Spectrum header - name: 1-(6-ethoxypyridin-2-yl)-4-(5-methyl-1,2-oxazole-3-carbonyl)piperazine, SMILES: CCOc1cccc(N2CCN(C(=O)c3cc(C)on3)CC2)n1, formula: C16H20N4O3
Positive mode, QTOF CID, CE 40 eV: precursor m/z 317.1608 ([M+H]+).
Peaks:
109.040	24 [C5H5N2O+]
110.026	51 [C5H4NO2+]
135.057	26 [C7H7N2O+]
137.072	100 [C7H9N2O+]
153.067	56 [C7H9N2O2+]
163.088	33 [C9H11N2O+]
164.084	26 [C8H10N3O+]
206.093	49 [C10H12N3O2+]
CCS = 172.2
